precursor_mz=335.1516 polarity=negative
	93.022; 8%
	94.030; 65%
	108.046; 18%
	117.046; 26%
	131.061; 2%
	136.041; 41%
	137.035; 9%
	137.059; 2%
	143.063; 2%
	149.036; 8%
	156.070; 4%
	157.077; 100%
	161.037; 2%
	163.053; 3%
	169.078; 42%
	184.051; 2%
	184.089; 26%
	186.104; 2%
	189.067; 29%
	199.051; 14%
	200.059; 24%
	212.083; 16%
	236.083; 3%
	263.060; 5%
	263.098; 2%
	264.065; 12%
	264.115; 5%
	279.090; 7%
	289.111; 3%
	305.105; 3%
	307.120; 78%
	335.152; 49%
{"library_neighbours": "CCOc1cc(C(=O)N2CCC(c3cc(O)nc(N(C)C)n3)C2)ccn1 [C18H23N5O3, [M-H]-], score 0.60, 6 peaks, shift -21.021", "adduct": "[M-H]-", "neutral_mass": "336.1586", "formula": "C19H20N4O2", "fragments": "307.120 C17H15N4O2-, 157.077 C10H9N2-, 94.030 C5H4NO-", "neutral_losses": "C2H4 (ethylene) to 307.120", "smiles": "CCn1c(C2CCCN2C(=O)c2cc[nH]c(=O)c2)nc2ccccc21", "instrument": "Bruker timsTOF Pro 2", "collision_energy": "40 eV", "ccs": "184.8"}
